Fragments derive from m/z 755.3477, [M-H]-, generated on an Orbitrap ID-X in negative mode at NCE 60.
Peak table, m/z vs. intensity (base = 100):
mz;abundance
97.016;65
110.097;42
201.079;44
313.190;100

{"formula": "C42H52N4O7S", "smiles": "COc1ccc2cc(S(=O)(=O)NC(CC(=O)NC(Cc3ccc(CN4C(C)CCCC4C)cc3)C(=O)N(C)C(C)C)c3ccc4c(c3)OCO4)ccc2c1"}
